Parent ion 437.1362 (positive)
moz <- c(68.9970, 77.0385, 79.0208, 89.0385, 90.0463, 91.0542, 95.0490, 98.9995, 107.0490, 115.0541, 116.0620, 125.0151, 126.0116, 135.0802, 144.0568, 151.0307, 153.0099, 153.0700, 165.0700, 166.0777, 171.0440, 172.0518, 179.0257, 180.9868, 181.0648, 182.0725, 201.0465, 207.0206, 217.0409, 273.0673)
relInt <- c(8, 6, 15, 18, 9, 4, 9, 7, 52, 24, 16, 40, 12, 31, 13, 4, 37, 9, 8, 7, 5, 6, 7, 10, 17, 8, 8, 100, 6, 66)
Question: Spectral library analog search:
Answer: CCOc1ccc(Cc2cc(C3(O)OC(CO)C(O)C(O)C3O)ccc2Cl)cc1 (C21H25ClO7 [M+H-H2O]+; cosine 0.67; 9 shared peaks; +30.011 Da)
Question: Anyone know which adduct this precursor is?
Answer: [M+H]+
Question: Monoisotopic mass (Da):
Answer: 436.1289
Question: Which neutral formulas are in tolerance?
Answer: C22H25ClO7 (+0.1 ppm), C21H20ClF3N4O (+2.6 ppm), C20H24N2O7S (-3.4 ppm), C15H22ClFN6O6 (+3.6 ppm), C20H21F5O5 (-4.6 ppm); 130 CHNOPSFCl formulas within 5 ppm
Question: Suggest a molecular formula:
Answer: C22H25ClO7
Question: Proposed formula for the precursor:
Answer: C22H26ClO7+
Question: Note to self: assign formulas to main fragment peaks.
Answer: 273.0673 C16H14ClO2+; 207.0206 C11H8ClO2+; 107.0490 C7H7O+
Question: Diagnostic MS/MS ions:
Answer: 125.0151 = chlorobenzyl; 107.0490 = hydroxybenzyl
Question: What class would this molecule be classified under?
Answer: Benzene and substituted derivatives / Diphenylmethanes
Question: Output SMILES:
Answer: c1cc(OCC)ccc1Cc1cc(C23OCC(CO)(O2)C(O)C(O)C3O)ccc1Cl
Question: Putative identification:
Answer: Ertugliflozin
Question: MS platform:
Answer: Orbitrap ID-X, MSn scans merged into one pseudo-MS2
Question: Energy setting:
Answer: NCE 20/30/40/60 merged
